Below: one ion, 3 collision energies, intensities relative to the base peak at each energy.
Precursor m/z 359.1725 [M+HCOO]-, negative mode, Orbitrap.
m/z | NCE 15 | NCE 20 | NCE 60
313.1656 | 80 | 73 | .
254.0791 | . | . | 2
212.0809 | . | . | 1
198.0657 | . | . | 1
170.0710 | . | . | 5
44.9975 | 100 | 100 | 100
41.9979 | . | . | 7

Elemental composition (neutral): C17H22N4O2
Resolved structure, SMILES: CCC(C)C(CO)NC(=O)c1cccc(Nc2ncccn2)c1
